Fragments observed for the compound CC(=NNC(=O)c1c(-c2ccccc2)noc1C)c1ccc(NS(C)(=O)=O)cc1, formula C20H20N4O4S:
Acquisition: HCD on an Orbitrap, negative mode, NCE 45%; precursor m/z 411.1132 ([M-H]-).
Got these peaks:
(41.9980) 25 = CNO-, (76.9696) 29 = CHO2S-, (117.0578) 13 = C8H7N-, (118.0655) 13 = C8H8N-, (131.0607) 10 = C8H7N2-, (133.0764) 16 = C8H9N2-, (170.0272) 100 = C7H8NO2S-, (195.0224) 22 = C8H7N2O2S-, (201.0658) 16, (209.0380) 59 = C9H9N2O2S-, (211.0537) 93 = C9H11N2O2S-, (216.0768) 17
